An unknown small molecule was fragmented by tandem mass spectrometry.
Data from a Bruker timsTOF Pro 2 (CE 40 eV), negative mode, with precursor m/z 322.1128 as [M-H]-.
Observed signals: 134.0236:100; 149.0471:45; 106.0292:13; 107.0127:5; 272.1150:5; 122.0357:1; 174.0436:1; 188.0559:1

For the [M-H]- case the neutral comes to 322.1128 + 1.0073 = 323.1201 Da.
There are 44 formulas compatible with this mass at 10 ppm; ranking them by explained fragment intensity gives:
C14H15F2N5O2 +2.2 ppm, 100%
C12H20F2N3O3P -3.0 ppm, 100%
C11H19F2N5O2S -8.3 ppm, 100%
C13H17N5O5 -9.0 ppm, 100%
C9H13F4N9 -9.1 ppm, 99%
In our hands C14H15F2N5O2 and C13H17N5O5 covered the product ions equally; we went with C14H15F2N5O2 (+2.2 ppm, RDBE 9).
Key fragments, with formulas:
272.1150 C13H14N5O2-, loss of CF2
149.0471 C6H5N4O-, loss of C8H9F2NO
For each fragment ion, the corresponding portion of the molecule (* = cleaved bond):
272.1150 *C1CCCC1(*)CNC(=O)c1n[nH]c2c(=O)n(C)cnc12
149.0471 *c1n[nH]c2c(=O)n(C)cnc12
Output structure Cn1cnc2c(C(=O)NCC34CCCC3C4(F)F)n[nH]c2c1=O, formula C14H15F2N5O2.
